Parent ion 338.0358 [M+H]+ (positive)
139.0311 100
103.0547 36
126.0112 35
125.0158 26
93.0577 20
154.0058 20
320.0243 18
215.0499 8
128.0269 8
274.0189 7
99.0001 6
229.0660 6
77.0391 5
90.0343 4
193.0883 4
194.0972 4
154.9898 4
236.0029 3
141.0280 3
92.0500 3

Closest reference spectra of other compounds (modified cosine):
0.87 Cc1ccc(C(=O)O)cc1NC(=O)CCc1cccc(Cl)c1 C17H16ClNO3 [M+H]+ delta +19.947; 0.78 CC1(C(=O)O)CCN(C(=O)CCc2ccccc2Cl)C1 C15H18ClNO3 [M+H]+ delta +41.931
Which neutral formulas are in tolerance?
C15H5ClFN7 (+1.9 ppm), C13H4FN9S (-2.7 ppm), C14H10Cl2FN5 (-3.6 ppm), C16H13Cl2NO3 (+3.8 ppm), C12H11N5O3S2 (-5.4 ppm); 103 CHNOPSFCl formulas within 10 ppm
Which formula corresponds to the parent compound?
C16H13Cl2NO3
Which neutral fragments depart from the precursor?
H2O (water) to 320.0243
Which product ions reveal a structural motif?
125.0158 = chlorobenzyl, 77.0391 = phenyl
Note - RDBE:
10
Detected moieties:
carboxylic acid; amide; benzene ring; aryl chloride
Canonical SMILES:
O=C(CCc1cccc(Cl)c1)Nc1ccc(Cl)c(C(=O)O)c1
MS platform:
Bruker timsTOF Pro 2
Collision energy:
40 eV
